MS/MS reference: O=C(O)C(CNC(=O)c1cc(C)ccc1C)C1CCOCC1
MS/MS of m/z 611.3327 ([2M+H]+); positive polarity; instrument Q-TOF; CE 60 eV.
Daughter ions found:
95.048 [7]  105.069 [12]  133.066 [100]
Ion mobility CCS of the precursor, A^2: 245.1
